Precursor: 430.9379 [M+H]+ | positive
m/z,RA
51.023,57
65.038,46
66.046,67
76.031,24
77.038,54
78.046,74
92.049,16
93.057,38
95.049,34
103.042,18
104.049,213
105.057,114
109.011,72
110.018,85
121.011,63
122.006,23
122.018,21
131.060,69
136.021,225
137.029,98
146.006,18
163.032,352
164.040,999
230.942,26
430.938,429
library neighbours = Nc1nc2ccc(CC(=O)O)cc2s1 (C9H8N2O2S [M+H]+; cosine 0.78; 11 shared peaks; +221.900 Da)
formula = C14H11IN2O2S2
fragments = 164.040 C8H8N2S+; 163.032 C8H7N2S+; 136.021 C7H6NS+; 78.046 C6H6+; 77.038 C6H5+
diagnostic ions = 77.038 = phenyl
smiles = Cc1cccc2sc(NS(=O)(=O)c3ccc(I)cc3)nc12
instrument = Orbitrap ID-X, MSn scans merged into one pseudo-MS2
collision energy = NCE 20/30/40/45/60 merged
